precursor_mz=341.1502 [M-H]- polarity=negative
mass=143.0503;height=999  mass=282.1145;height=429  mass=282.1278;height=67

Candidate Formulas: C19H22N2O4 (-1.4 ppm), C15H32ClO2PS (+7.5 ppm), C10H27N6O3PS (-8.2 ppm), C11H27ClN6O2S (-8.8 ppm); 57 CHNOPSFCl formulas within 10 ppm
Formula: C19H22N2O4
Fragments: 282.1278 C18H18O3-; 282.1145 C17H16NO3-; 143.0503 C10H7O-
Smiles: NC(=O)CC1(O)CCCN(C(=O)COc2ccc3ccccc3c2)C1
Name: 2-{3-hydroxy-1-[2-(naphthalen-2-yloxy)acetyl]piperidin-3-yl}acetamide
Instrument: Bruker timsTOF Pro 2
Collision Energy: 20 eV
Ccs: 183.4
